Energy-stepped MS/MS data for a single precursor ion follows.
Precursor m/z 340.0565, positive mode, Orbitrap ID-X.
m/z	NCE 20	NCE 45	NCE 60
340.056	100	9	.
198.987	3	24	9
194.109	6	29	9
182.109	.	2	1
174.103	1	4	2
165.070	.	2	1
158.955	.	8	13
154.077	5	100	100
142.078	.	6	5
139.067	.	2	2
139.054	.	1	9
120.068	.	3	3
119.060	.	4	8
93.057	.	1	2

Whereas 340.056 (C13H16BrFN5+) is the most intense fragment under gentle conditions, 154.077 (C7H9FN3+) prevails under harsh ones.
Q: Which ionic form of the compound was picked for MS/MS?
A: [M+H]+
Q: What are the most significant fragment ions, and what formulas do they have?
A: 198.987 C7H8BrN2+; 194.109 C10H13FN3+; 158.955 C4H4BrN2+; 154.077 C7H9FN3+
Q: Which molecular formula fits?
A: C13H15BrFN5
Q: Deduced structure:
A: CCc1ncnc(N2CC(Cn3cc(Br)cn3)C2)c1F
Q: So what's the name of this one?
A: 4-{3-[(4-bromo-1H-pyrazol-1-yl)methyl]azetidin-1-yl}-6-ethyl-5-fluoropyrimidine
